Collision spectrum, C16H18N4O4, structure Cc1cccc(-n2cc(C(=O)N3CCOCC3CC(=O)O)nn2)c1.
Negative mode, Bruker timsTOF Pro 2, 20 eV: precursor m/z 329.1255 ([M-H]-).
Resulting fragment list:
Dominant: [168.0664	144.0667 [C6H10NO3-]]
Intermediate: [329.1250 [C16H17N4O4-]	257.1306	130.0661]
Minor: [199.0872	101.0238 [C4H5O3-]]
